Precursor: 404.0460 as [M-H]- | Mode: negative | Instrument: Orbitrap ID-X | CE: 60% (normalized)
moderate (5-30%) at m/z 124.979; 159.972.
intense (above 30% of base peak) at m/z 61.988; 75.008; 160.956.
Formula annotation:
C20H17Cl2NO4
SMILES:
O=C(COc1ccc(Cl)cc1Cl)NCC(O)c1ccc(-c2ccco2)cc1
